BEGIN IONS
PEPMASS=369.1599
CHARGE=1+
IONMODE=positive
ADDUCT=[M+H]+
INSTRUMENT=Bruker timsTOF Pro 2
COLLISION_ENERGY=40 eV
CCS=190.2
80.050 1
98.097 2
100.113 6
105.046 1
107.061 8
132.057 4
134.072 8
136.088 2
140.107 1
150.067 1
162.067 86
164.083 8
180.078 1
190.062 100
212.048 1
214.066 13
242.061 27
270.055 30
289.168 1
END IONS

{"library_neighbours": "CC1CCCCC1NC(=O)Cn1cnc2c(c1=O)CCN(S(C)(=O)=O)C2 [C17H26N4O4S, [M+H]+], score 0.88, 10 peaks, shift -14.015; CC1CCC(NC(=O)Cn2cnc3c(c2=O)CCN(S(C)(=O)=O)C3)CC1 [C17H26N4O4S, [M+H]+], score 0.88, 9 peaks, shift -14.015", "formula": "C16H24N4O4S", "fragments": "270.055 C10H12N3O4S+, 190.062 C9H8N3O2+, 162.067 C8H8N3O+", "groups": "amide; sulfonamide; pyrimidine", "smiles": "C=C(C)CN(CC)C(=O)Cn1cnc2c(c1=O)CCN(S(C)(=O)=O)C2"}
